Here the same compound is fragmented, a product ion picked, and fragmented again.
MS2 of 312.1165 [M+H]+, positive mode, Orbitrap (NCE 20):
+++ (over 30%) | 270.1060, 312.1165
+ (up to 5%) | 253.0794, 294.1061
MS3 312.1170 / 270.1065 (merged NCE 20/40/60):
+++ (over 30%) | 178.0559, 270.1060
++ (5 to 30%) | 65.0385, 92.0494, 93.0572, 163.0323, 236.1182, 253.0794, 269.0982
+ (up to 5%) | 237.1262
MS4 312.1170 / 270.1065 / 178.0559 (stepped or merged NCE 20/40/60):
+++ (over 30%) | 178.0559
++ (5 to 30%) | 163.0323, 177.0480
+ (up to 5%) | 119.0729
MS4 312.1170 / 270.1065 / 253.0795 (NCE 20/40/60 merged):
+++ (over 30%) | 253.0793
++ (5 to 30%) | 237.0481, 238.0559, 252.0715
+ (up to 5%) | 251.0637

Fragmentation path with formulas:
C17H18N3OS+, minus C2H2O gives C15H16N3S+, minus C6H6N gives C9H10N2S+
C17H18N3OS+, minus C2H2O gives C15H16N3S+, minus H3N gives C15H13N2S+
Question: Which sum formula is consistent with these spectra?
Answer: C17H17N3OS
Question: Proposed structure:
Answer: CC(=O)N(Cc1cccnc1)c1nc2cc(C)c(C)cc2s1
